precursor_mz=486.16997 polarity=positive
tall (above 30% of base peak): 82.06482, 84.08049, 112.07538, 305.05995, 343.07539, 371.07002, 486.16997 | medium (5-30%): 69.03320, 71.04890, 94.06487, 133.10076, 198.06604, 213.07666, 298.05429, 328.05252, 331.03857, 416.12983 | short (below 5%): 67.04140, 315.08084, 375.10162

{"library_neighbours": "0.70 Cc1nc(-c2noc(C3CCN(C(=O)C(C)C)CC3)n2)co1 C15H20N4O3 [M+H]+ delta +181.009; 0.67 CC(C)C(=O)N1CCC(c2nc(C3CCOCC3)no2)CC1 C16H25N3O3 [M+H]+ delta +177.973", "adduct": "[M+H]+", "neutral_mass": "485.1630", "formula": "C24H25ClFN5O3", "class": "Diazanaphthalenes / Benzodiazines", "name": "Afatinib", "smiles": "CN(C)CC=CC(=O)Nc1cc2c(Nc3ccc(F)c(Cl)c3)ncnc2cc1OC1CCOC1", "instrument": "Orbitrap ID-X", "collision_energy": "stepped or merged NCE 20/30/45/60"}
